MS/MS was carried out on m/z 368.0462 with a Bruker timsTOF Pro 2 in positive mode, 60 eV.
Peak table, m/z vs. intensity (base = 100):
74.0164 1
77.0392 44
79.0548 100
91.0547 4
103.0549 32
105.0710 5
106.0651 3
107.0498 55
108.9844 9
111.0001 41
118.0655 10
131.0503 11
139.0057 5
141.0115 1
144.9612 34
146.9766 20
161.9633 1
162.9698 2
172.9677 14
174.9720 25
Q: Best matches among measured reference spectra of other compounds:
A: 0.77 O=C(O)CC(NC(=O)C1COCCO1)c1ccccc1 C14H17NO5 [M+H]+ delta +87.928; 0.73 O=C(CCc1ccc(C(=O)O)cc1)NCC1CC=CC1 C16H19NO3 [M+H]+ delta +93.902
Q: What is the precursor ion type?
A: [M+H]+
Q: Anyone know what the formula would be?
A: C17H15Cl2NO4
Q: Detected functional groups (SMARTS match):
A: carboxylic acid; amide; benzene ring; aryl chloride
Q: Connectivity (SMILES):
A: O(CC(=O)NC(CC(=O)O)c1ccccc1)c1ccc(Cl)cc1Cl
